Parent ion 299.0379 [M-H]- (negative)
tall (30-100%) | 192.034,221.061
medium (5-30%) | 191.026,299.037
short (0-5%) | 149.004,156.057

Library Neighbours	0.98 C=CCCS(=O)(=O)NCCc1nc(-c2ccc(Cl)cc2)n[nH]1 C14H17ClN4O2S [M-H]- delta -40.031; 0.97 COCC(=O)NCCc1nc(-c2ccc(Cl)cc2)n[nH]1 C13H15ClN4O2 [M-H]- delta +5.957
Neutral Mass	300.0448
Formula	C11H13ClN4O2S
Fragments	221.061 C10H10ClN4-, 192.034 C9H7ClN3-
Name	N-{2-[3-(4-chlorophenyl)-1H-1,2,4-triazol-5-yl]ethyl}methanesulfonamide
Smiles	CS(=O)(=O)NCCc1nc(-c2ccc(Cl)cc2)n[nH]1
Instrument	Bruker timsTOF Pro 2
Collision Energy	20/40/60 eV combined
Ccs	165.8
